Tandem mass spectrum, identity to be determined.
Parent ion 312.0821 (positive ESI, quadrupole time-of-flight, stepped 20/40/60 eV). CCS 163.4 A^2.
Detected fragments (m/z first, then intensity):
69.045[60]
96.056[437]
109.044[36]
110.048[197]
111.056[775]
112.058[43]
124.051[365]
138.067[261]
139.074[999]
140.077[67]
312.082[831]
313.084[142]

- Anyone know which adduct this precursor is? [M+H]+
- Write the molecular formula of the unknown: C13H14FN3O3S
- Structure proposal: COc1cnc(N(C)S(=O)(=O)c2cccc(F)c2C)nc1
- Name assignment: 3-fluoro-N-(5-methoxypyrimidin-2-yl)-N,2-dimethylbenzene-1-sulfonamide
